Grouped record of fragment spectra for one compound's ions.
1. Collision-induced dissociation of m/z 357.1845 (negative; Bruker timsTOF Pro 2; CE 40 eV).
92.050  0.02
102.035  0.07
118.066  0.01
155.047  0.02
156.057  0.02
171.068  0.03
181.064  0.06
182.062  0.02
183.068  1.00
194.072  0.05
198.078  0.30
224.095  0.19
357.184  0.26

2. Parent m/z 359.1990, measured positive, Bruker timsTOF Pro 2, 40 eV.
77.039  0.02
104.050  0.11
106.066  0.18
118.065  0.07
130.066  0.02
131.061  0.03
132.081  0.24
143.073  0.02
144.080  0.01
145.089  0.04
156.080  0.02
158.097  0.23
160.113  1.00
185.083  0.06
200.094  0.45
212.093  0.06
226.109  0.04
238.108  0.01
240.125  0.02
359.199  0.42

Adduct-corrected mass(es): 358.1918 from 357.1845 as [M-H]-; 358.1917 from 359.1990 as [M+H]+.
formula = C21H22N6
fragments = from the [M-H]- precursor, 224.095 C12H10N5-, 198.078 C10H8N5-, 183.068 C10H7N4-, 171.068 C9H7N4-, 102.035 C7H4N-
smiles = C1CC(Nc2nn3c(C)nnc3c3ccccc23)CCN1c1ccccc1
